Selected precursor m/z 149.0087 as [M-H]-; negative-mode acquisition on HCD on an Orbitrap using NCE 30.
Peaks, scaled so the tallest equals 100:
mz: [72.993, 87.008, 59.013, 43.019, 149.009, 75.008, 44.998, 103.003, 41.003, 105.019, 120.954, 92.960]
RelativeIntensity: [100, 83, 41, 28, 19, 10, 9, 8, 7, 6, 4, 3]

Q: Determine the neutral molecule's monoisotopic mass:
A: 150.0164
Q: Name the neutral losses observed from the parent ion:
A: CH2O2 (formic acid (or H2O + CO)) to 103.003
Q: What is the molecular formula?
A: C4H6O6
Q: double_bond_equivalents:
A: 2
Q: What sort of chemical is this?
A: Carbohydrates and carbohydrate conjugates
Q: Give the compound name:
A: Tartaric acid
Q: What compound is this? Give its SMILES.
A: O=C(O)C(O)C(O)C(=O)O
Q: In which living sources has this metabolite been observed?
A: Punica granatum, Vitis vinifera, Tamarindus indica and 3 more
